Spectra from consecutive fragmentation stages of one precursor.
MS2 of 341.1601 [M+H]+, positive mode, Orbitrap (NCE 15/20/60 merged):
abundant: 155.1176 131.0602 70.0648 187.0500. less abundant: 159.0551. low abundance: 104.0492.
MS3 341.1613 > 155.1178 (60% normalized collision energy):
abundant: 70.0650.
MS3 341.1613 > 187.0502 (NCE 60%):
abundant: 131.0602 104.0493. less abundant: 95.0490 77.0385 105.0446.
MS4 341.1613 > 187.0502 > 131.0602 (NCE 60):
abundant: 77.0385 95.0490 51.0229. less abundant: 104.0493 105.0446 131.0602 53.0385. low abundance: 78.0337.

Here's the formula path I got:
C18H21N4O3+ -(C10H6N2O2)-> C8H15N2O+
C18H21N4O3+ -(C8H14N2O)-> C10H7N2O2+ -(C2O2)-> C8H7N2+
1. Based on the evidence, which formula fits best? C18H20N4O3
2. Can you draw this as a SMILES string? O=C(NC1CC1)C1CCCN1C(=O)Cn1c(=O)cnc2ccccc21
